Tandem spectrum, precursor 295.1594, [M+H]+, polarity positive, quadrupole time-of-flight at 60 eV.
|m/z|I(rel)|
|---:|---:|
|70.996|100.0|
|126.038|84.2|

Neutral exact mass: 294.1514. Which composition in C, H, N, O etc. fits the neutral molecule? C14H22N4OS. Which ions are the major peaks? 126.038 C6H8NS+. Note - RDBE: 6. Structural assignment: CCc1nc(CNC(C)c2nc(C(C)(C)C)no2)cs1.
